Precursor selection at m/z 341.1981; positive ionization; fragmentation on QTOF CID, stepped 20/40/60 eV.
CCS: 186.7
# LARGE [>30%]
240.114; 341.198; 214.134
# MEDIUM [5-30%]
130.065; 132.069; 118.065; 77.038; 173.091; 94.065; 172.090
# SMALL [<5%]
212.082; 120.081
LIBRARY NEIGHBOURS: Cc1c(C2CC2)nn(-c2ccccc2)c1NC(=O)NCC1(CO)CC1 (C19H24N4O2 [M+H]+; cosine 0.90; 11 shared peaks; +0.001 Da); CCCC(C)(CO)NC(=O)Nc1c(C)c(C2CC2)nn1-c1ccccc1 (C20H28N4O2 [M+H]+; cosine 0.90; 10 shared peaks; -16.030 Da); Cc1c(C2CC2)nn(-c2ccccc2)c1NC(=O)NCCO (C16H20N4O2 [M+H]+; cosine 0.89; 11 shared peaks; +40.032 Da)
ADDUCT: [M+H]+
NEUTRAL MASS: 340.1899
FORMULA: C19H24N4O2
SMILES: Cc1c(C2CC2)nn(-c2ccccc2)c1NC(=O)NCC1(O)CCC1
NAME: 1-(3-cyclopropyl-4-methyl-1-phenyl-1H-pyrazol-5-yl)-3-[(1-hydroxycyclobutyl)methyl]urea
